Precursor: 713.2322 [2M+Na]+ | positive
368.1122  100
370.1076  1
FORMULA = C19H15N5O2
RDBE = 15
INSTRUMENT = Bruker timsTOF Pro 2
COLLISION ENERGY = 20 eV
CCS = 264.8
